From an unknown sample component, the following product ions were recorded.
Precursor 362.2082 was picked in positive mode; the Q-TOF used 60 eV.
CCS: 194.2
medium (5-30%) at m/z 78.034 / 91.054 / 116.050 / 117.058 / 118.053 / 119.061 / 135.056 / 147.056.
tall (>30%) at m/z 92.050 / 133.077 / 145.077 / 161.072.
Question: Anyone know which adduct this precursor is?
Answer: [M+H]+
Question: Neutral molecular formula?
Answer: C19H27N3O4
Question: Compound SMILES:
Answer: O=C(NC1CCOC2(CCOCC2)C1)c1cccnc1N1CCOCC1
